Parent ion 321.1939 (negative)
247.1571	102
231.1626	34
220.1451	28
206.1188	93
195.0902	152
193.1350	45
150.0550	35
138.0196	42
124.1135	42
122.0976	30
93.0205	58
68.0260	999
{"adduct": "[M-H]-", "formula": "C16H26N4O3", "precursor_ion": "C16H25N4O3-", "smiles": "C1CCCCC(C(NC(=O)C(C)n2cncn2)C(=O)OCC)C1", "instrument": "Bruker timsTOF Pro 2", "collision_energy": "40 eV", "ccs": "180.3"}
